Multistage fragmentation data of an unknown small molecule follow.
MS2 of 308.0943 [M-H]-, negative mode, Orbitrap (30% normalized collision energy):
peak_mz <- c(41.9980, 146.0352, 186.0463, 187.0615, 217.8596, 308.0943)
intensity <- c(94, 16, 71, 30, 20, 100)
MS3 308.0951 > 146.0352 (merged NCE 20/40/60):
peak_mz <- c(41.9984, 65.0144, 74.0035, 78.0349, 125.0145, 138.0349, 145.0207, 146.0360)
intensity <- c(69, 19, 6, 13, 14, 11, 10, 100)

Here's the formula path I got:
C16H11FN5O- -(C9H7FN2)-> C7H4N3O-
1. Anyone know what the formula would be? C16H12FN5O
2. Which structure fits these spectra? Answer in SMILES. O=C(NN=Cc1cn[nH]c1-c1ccc(F)cc1)c1ccncc1
